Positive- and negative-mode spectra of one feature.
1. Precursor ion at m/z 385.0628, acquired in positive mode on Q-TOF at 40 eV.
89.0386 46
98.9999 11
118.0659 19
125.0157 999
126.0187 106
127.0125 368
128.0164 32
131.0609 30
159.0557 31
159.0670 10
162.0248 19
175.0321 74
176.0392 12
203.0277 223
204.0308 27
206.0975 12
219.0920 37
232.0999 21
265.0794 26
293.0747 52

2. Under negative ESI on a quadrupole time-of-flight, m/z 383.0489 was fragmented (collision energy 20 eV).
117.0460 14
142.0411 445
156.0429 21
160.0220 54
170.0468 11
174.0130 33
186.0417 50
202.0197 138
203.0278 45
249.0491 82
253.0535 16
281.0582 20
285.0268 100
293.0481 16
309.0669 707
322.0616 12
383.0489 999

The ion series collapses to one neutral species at 384.0555 from 385.0628 as [M+H]+; 384.0562 from 383.0489 as [M-H]-.
{"formula": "C17H13ClN6OS", "fragments": "from the [M-H]- precursor, 202.0197 C8H4N5S-; 160.0220 C9H6NS-", "name": "N-[(2-chlorophenyl)methyl]-2-{[1,2,3,4]tetrazolo[1,5-c]quinazolin-5-ylsulfanyl}acetamide", "smiles": "c1(SCC(=O)NCc2ccccc2Cl)nc2ccccc2c2nnnn12"}
